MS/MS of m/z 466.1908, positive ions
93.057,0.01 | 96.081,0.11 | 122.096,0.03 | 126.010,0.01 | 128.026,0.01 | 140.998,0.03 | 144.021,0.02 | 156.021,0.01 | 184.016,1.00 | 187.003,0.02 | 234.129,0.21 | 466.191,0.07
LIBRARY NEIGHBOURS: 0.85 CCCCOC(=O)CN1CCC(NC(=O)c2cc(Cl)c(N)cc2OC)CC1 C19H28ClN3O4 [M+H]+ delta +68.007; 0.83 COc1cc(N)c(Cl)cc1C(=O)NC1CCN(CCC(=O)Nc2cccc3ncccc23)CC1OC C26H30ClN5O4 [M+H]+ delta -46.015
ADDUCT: [M+H]+
CANDIDATE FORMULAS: C15H31Cl2F2N7O3 (+0.4 ppm), C23H29ClFN3O4 (+1.0 ppm), C18H32ClF4N3O2S (-1.0 ppm), C21H25F2N5O5 (+2.5 ppm); 108 CHNOPSFCl formulas within 5 ppm
FORMULA: C23H29ClFN3O4
GROUPS: amide; methoxy; tertiary amine; aniline nitrogen; benzene ring; piperidine; aryl fluoride
SMILES: COc1cc(N)c(Cl)cc1C(=O)NC1CCN(CCCOc2ccc(F)cc2)CC1OC
NAME: cisapride
INSTRUMENT: Orbitrap ID-X
COLLISION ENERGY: merged NCE 20/30/60
